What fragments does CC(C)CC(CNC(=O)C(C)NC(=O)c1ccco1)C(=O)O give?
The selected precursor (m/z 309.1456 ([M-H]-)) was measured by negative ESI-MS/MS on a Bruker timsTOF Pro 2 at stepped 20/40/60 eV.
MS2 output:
tall, >30% | 113.0358 [C4H5N2O2-],181.0619 [C8H9N2O3-],309.1458 [C15H21N2O5-]
medium, 5-30% | 127.0768 [C7H11O2-],144.1033 [C7H14NO2-]
short, <5% | 164.0354 [C8H6NO3-]
CCS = 175.5
